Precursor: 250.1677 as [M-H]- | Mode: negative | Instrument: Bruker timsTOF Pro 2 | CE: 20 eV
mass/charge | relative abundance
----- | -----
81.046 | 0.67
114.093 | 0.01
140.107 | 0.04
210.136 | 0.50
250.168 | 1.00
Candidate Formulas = C12H21N5O (+1.5 ppm), C9H22FN5O2 (-3.1 ppm), C10H26N3O2P (-5.1 ppm); 5 CHNOPSFCl formulas within 10 ppm
Formula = C12H21N5O
Smiles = CCC(CC)C(=O)NC(C)c1nnnn1C1CC1
Name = N-[1-(1-cyclopropyl-1H-1,2,3,4-tetrazol-5-yl)ethyl]-2-ethylbutanamide
